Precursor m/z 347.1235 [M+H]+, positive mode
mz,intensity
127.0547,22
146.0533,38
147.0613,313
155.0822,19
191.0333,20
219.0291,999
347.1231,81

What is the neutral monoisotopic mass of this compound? 346.1151. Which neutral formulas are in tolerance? C13H22F3O5P (+1.5 ppm), C10H21ClF2N6OS (+2.3 ppm), C18H19FN2O2S (+3.2 ppm), C17H21ClF2O3 (+4.3 ppm), C11H16F2N8OS (+7.6 ppm); 87 CHNOPSFCl formulas within 10 ppm. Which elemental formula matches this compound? C18H19FN2O2S. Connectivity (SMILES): Cc1cc(C(=O)N2CCC(C(N)=O)CC2)sc1-c1ccc(F)cc1. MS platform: Bruker timsTOF Pro 2. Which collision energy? 20/40/60 eV combined. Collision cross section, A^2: 185.2.
